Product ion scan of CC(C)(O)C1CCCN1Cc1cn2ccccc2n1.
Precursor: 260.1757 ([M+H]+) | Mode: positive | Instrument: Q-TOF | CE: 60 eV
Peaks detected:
strong (>30%): 78.0347 105.0453 131.0612
weak (<5%): 119.0615
CCS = 159.2
